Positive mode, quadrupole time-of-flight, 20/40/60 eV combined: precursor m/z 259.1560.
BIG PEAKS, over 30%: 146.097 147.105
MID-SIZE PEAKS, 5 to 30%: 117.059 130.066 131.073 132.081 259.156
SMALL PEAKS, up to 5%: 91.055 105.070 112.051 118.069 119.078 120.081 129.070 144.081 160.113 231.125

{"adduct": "[M+H]+", "formula": "C14H18N4O", "name": "1-methyl-3-[(6-methyl-1,2,3,4-tetrahydroquinolin-1-yl)methyl]-4,5-dihydro-1H-1,2,4-triazol-5-one", "smiles": "Cc1ccc2c(c1)CCCN2Cc1nn(C)c(=O)[nH]1"}
